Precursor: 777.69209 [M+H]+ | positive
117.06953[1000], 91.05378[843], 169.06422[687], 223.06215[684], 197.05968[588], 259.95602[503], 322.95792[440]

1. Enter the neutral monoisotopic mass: 776.6867
2. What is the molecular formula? C15H11I4NO4
3. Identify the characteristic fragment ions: 91.05378 = benzyl/tropylium
4. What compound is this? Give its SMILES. NC(Cc1cc(I)c(Oc2cc(I)c(O)c(I)c2)c(I)c1)C(=O)O
5. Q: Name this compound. L-thyroxine
6. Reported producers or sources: Homo sapiens
7. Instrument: Orbitrap ID-X
8. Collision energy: NCE 60%
